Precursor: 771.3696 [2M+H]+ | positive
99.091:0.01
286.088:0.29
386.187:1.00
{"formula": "C21H24FN3O3", "precursor_ion": "C42H49F2N6O6+", "smiles": "CN1CCN(C(=O)c2ccc(CNC(=O)COc3ccc(F)cc3)cc2)CC1", "instrument": "Bruker timsTOF Pro 2", "collision_energy": "40 eV", "ccs": "275.2"}
